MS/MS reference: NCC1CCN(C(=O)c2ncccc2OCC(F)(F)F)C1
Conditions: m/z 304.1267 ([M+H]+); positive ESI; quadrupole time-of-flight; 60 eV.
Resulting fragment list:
#m/z,int [%],label
76.019,15,
78.035,10,
84.025,57,
95.037,11,
96.025,62,
101.021,11,C2H4F3O+
108.025,9,
112.020,10,
128.031,26,
136.020,9,
156.026,100,
176.033,88,C7H5F3NO+
CCS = 162.9
